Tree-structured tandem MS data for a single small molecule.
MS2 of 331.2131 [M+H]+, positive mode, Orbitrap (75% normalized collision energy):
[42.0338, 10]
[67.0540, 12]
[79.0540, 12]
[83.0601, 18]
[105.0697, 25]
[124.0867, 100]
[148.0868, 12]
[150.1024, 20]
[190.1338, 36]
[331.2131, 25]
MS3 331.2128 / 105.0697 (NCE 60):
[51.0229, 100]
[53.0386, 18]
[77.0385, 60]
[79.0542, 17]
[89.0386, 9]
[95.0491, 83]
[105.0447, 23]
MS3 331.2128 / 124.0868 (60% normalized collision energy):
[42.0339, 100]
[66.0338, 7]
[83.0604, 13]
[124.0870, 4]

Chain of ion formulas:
C18H27N4O2+, minus C10H18N4O2 gives C8H9+
C18H27N4O2+, minus C12H17NO2 gives C6H10N3+
Formula	C18H26N4O2
Smiles	C12(CC3CCC(C1)N3c1cc(C)nc(C)n1)CN(C)C(=O)C(C)O2
